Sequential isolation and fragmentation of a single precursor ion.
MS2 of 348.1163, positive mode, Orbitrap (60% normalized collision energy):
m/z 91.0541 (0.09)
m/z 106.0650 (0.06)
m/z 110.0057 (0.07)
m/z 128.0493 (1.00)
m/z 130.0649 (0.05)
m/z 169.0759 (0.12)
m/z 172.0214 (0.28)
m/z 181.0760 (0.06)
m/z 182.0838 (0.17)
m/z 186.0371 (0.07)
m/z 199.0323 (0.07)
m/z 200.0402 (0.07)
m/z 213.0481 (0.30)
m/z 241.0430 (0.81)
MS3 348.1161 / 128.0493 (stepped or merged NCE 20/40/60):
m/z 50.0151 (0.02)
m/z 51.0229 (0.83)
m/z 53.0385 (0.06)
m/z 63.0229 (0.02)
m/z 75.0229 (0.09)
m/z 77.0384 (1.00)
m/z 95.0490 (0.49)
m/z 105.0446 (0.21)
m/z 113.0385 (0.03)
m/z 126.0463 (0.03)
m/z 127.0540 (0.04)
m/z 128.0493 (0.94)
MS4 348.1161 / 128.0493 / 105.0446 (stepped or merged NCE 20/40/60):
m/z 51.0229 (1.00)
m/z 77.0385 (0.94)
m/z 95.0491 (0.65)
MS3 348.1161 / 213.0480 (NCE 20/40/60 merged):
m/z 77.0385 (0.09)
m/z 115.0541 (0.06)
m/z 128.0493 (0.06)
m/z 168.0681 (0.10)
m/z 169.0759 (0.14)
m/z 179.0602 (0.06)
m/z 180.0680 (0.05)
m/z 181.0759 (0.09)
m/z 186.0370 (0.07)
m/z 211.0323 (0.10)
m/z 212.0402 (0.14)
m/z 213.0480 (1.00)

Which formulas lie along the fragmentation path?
C20H18N3OS+, minus C8H9NO gives C12H9N2S+
1. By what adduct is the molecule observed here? [M+H]+
2. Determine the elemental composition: C20H17N3OS
3. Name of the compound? 3-methyl-N-(2-methylphenyl)-1-phenyl-1H-thieno[2,3-c]pyrazole-5-carboxamide
4. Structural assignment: Cc1ccccc1NC(=O)c1cc2c(C)nn(-c3ccccc3)c2s1
